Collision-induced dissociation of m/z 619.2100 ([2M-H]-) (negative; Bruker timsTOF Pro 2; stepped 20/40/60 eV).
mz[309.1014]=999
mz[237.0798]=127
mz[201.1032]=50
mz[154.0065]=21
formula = C15H19ClN2O3
fragments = 309.1014 C15H18ClN2O3-; 237.0798 C12H14ClN2O-; 201.1032 C12H13N2O-
smiles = O=C(O)CCN1CCCN(C(=O)c2cccc(Cl)c2)CC1
